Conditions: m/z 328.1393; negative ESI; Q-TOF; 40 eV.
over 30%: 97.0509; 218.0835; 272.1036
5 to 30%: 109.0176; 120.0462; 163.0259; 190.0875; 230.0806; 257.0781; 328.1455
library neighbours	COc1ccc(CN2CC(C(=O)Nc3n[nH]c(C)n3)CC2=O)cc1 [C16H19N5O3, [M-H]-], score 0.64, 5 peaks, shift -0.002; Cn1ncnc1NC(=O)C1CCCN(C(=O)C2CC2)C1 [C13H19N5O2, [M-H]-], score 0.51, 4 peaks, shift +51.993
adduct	[M-H]-
candidate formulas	C10H24ClN5O5 (-0.1 ppm), C14H21F2N5S (-6.1 ppm), C16H19N5O3 (-6.7 ppm); 42 CHNOPSFCl formulas within 10 ppm
formula	C16H19N5O3
fragments	218.0835 C12H12NO3-; 190.0875 C11H12NO2-; 163.0259 C6H3N4O2-; 120.0462 C7H6NO-; 97.0509 C3H5N4-
smiles	COc1ccc(CN2CC(C(=O)Nc3nncn3C)CC2=O)cc1
